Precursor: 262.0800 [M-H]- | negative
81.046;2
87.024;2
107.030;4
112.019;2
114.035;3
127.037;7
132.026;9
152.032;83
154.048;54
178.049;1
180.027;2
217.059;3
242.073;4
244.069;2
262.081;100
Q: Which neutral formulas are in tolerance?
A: C13H11F2N3O (+1.0 ppm), C11H16F2NO2P (-5.3 ppm), C6H8F3N9 (+6.8 ppm), C7H14ClN7O2 (-9.4 ppm); 19 CHNOPSFCl formulas within 10 ppm
Q: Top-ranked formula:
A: C13H11F2N3O
Q: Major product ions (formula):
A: 154.048 C8H6F2N-; 152.032 C8H4F2N-; 132.026 C8H3FN-
Q: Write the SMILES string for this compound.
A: Cc1cc(C(=O)N2CCc3c(F)cc(F)cc32)[nH]n1
Q: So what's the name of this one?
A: 4,6-difluoro-1-(3-methyl-1H-pyrazole-5-carbonyl)-2,3-dihydro-1H-indole
Q: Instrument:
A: Bruker timsTOF Pro 2
Q: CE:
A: 20/40/60 eV combined
Q: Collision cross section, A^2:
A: 155.8
